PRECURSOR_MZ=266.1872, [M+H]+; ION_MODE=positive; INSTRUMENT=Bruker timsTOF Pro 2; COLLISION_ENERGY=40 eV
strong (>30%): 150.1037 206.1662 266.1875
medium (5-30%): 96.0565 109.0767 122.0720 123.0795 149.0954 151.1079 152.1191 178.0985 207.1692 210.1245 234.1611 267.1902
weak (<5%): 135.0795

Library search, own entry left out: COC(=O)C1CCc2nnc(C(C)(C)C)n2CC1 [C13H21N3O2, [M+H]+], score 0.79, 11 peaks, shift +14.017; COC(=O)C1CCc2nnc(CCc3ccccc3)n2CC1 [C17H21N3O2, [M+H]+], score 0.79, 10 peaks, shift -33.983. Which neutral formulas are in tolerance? C11H24FN3O3 (-0.9 ppm), C12H28NO3P (-2.9 ppm), C14H23N3O2 (+3.4 ppm), C7H20FN9O (+9.2 ppm), C11H27N3O2S (-9.3 ppm); 8 CHNOPSFCl formulas within 10 ppm. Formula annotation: C14H23N3O2. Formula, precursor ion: C14H24N3O2+. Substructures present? ester; methoxy. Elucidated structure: COC(=O)C1CCc2nnc(CC(C)(C)C)n2CC1.
